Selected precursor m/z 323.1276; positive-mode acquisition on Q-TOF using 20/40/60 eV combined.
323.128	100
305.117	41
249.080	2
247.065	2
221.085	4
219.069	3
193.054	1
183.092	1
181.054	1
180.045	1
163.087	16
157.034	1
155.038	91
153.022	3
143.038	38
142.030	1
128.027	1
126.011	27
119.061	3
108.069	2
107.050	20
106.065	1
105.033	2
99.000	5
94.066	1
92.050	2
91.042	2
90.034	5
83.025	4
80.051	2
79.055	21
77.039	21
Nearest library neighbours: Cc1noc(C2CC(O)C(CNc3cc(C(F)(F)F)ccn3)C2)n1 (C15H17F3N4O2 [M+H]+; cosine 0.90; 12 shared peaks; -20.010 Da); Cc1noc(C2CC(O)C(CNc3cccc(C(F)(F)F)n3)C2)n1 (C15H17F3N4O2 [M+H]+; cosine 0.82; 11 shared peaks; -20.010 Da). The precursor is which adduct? [M+H]+. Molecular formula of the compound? C15H19ClN4O2. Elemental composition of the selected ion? C15H20ClN4O2+. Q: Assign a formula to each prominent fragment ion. 305.117 C15H18ClN4O+, 163.087 C9H11N2O+, 155.038 C7H8ClN2+, 143.038 C6H8ClN2+, 126.011 C6H5ClN+, 90.034 C6H4N+, 79.055 C6H7+, 77.039 C6H5+. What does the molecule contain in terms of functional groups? alcohol; pyridine; aryl chloride. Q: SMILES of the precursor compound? Cc1noc(C2CC(O)C(CNc3nccc(C)c3Cl)C2)n1. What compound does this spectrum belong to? (1R,2R,4S)-2-{[(3-chloro-4-methylpyridin-2-yl)amino]methyl}-4-(3-methyl-1,2,4-oxadiazol-5-yl)cyclopentan-1-ol.
